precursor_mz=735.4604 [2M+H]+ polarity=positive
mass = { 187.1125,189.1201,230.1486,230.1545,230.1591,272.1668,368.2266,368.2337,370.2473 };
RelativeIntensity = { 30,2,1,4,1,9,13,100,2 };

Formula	C22H29N3O2
Fragments	368.2337 C22H30N3O2+; 272.1668 C17H22NO2+; 187.1125 C13H15O+
Smiles	Cc1n[nH]c(C)c1C1COCCN1C(=O)c1ccc(C2CCCCC2)cc1
Instrument	Bruker timsTOF Pro 2
Collision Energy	40 eV
Ccs	285.2
